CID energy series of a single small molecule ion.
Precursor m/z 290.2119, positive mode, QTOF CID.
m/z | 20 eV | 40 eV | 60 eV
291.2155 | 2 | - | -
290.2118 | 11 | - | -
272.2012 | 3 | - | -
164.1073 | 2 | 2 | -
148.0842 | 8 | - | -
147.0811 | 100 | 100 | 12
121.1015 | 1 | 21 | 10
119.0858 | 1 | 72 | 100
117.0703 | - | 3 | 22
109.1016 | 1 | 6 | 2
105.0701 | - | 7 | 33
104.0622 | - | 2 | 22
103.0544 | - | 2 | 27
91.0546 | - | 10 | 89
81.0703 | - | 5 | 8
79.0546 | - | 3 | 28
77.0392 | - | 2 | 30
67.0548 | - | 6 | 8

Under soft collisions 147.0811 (C10H11O+) leads; under hard collisions 119.0858 (C9H11+) leads.
{"adduct": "[M+H]+", "formula": "C18H27NO2", "smiles": "Cc1cc(C)c(C(=O)NCC2CCCC(CO)C2)c(C)c1"}
